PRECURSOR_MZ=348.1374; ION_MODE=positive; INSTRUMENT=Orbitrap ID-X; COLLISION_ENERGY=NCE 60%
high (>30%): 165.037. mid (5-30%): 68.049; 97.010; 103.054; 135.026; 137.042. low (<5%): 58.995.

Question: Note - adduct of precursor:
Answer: [M+H]+
Question: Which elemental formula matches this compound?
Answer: C17H21N3O3S
Question: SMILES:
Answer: CCc1nnc(C2CC(O)CN2C(=O)c2csc3c2CCCC3)o1
